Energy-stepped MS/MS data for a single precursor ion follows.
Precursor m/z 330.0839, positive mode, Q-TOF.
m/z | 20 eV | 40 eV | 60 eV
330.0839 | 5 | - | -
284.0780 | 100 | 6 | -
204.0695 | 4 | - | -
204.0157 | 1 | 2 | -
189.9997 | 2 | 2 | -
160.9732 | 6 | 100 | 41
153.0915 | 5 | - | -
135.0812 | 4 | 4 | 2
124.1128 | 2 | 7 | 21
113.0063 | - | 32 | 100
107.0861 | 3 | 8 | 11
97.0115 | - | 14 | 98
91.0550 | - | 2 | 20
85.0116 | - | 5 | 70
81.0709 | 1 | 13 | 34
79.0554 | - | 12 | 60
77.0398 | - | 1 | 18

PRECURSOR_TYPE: [M+H]+. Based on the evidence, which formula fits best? C14H19NO4S2. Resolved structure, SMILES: Cc1csc(S(=O)(=O)N2C(C(=O)O)CC3CCCCC32)c1.
